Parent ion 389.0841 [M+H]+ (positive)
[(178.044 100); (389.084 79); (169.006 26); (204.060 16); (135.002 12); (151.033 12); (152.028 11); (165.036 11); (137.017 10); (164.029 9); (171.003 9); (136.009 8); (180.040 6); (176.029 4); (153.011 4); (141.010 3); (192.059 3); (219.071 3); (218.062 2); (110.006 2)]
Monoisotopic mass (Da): 388.0761
Identify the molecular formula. C18H17ClN4O2S
In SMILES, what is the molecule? O=C(O)c1ccc(Cl)c(CN2CCN(c3ncnc4sccc34)CC2)c1
Instrument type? Bruker timsTOF Pro 2
Which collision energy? stepped 20/40/60 eV
CCS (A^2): 188.8
